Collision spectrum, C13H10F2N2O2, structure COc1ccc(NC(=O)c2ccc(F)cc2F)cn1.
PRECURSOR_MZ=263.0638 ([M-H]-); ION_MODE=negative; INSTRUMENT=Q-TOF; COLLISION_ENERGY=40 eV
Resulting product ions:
73.0082 123
93.0146 999
113.0213 444
135.0203 309
CCS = 156.7
